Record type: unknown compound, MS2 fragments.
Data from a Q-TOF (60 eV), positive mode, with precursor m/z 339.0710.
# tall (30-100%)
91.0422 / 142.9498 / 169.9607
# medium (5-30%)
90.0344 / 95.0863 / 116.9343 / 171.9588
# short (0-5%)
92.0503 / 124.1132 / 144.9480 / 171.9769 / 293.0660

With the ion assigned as [M+H]+, the free molecule has mass 339.0710 - 1.0073 = 338.0637.
The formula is C15H19BrN2O2 (+2.2 ppm, RDBE 7).
Product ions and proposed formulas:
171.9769 C6H7BrN+, loss of C9H13NO2
169.9607 C6H5BrN+, loss of C9H15NO2
95.0863 C7H11+, loss of C8H9BrN2O2
91.0422 C6H5N+, loss of C9H15BrNO2
90.0344 C6H4N+, loss of C9H16BrNO2
Fragment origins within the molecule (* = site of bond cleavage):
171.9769 *Cc1cncc(Br)c1
169.9607 *Cc1cncc(Br)c1
95.0863 *CC1CCCCC1*
91.0422 *Cc1cncc(*)c1
Spectrum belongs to rac-(1R,3aS,7aR)-2-[(5-bromopyridin-3-yl)methyl]-octahydro-1H-isoindole-1-carboxylic acid (C15H19BrN2O2); structure given as O=C(O)C1C2CCCCC2CN1Cc1cncc(Br)c1.
